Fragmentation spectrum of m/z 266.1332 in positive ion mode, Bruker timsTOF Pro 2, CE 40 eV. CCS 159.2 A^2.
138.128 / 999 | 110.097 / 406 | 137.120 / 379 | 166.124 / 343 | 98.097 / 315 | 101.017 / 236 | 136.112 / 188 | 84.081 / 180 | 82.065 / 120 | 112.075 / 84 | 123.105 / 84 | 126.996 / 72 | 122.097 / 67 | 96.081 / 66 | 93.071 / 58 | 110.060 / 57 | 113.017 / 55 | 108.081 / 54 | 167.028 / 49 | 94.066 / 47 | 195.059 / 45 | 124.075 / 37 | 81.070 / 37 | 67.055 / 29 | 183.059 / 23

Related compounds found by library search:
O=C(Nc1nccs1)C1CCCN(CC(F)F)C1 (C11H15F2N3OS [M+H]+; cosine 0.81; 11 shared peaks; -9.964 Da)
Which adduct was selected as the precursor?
[M+H]+
Candidate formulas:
C18H16FN (-2.8 ppm), C13H19N3OS (+3.9 ppm), C11H21FNO3P (+6.1 ppm); 15 CHNOPSFCl formulas within 10 ppm
Which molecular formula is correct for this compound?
C13H19N3OS
Precursor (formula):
C13H20N3OS+
Anyone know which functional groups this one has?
amide; tertiary amine; piperidine; thiazole
Structure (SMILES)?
C=C(C)CN1CCCC(C(=O)Nc2nccs2)C1
